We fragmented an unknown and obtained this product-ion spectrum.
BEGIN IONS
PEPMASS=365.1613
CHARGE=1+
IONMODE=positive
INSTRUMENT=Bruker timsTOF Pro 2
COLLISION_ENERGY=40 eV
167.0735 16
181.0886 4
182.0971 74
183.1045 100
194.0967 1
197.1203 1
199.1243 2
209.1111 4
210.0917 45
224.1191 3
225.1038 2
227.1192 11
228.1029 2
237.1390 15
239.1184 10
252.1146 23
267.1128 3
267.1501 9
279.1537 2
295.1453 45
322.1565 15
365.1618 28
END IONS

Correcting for [M+H]+, the parent compound comes out at 365.1613 - 1.0073 = 364.1540 Da.
With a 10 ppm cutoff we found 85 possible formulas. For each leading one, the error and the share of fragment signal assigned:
C11H22FN8O3P +1.0 ppm, 100%
C20H20N4O3 +1.3 ppm, 99%
C10H18F2N10O3 +2.4 ppm, 99%
C12H24N6O5S +3.1 ppm, 100%
C14H21N8O2P +4.2 ppm, 100%
Coverage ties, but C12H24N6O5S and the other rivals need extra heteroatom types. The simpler C20H20N4O3 is right (+1.3 ppm; RDBE 13).
Proposed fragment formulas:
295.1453 C18H19N2O2+, loss of C2H2N2O
210.0917 C14H12NO+, loss of C6H9N3O2
183.1045 C13H13N+, loss of C7H8N3O3
182.0971 C13H12N+, loss of C7H9N3O3
167.0735 C12H9N+, loss of C8H12N3O3
Fragmentation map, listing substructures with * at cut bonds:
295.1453 *C1COCCN1C(=O)c1cc(C2CC2)nc2ccc(C)cc12
210.0917 *C(=O)c1cc(C2CC2)nc2ccc(C)cc12
183.1045 *c1cc(C2CC2)nc2ccc(C)cc12
182.0971 *c1cc(C2CC2)nc2ccc(C)cc12
This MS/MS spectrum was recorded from Cc1ccc2nc(C3CC3)cc(C(=O)N3CCOCC3c3ncon3)c2c1, which has the formula C20H20N4O3.
